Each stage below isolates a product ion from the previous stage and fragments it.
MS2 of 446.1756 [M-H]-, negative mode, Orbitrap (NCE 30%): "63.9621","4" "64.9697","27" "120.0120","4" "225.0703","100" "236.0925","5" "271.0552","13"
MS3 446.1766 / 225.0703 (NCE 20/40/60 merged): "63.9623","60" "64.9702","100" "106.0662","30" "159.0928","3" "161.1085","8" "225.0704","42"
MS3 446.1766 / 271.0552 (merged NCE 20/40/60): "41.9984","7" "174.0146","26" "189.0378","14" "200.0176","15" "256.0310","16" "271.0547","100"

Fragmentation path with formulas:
C22H28N3O5S-, minus C12H15NO3 gives C10H13N2O2S-
1. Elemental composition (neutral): C22H29N3O5S
2. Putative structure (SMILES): COc1ccc(CC(=O)NCCS(=O)(=O)N2CCN(c3ccccc3)CC2)cc1OC
